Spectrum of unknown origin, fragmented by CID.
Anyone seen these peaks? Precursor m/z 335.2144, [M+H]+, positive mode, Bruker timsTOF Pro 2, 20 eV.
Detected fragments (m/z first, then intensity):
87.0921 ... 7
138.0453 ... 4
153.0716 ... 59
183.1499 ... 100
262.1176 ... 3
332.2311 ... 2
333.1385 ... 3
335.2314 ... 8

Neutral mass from [M+H]+: 335.2144 - 1.0073 = 334.2071 Da.
Elemental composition C19H27FN2O2 (+4.4 ppm, RDBE 7), picked from 23 formulas within 10 ppm.
Fragment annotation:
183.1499 C10H19N2O+, loss of C9H9FO
153.0716 C9H10FO+, loss of C10H18N2O
87.0921 C4H11N2+, loss of C15H17FO2
Matched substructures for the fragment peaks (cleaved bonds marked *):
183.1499 *NC1CCN(C(=O)C2CCCC2)C1
153.0716 *C(C)c1ccc(F)c(OC)c1
87.0921 *NC1CCN(*)C1
Name: 1-cyclopentanecarbonyl-N-[1-(4-fluoro-3-methoxyphenyl)ethyl]pyrrolidin-3-amine; Formula: C19H27FN2O2; SMILES: COc1cc(C(C)NC2CCN(C(=O)C3CCCC3)C2)ccc1F
